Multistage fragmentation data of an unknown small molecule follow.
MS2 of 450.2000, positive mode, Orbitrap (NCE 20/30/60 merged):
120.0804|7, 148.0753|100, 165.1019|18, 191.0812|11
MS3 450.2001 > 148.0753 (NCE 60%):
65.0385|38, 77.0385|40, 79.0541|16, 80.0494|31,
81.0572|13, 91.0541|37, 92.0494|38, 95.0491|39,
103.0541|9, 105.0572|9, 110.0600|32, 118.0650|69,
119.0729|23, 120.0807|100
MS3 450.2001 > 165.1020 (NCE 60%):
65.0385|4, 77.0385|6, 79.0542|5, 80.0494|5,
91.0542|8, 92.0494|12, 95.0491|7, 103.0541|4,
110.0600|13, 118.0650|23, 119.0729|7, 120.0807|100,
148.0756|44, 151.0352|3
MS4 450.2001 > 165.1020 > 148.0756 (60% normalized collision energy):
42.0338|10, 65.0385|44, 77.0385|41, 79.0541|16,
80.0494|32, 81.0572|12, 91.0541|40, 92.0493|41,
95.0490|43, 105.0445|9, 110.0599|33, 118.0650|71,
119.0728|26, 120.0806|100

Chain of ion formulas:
C23H27F3N3O3+ -(C14H17F3N2O2)-> C9H10NO+
C23H27F3N3O3+ -(C14H14F3NO2)-> C9H13N2O+ -(H3N)-> C9H10NO+
Question: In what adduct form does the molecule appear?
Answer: [M+H]+
Question: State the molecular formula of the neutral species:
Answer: C23H26F3N3O3
Question: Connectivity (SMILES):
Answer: O=C(NCc1cc2c([nH]c1=O)CCC2)NC(c1cccc(C(F)(F)F)c1)C1CCOCC1
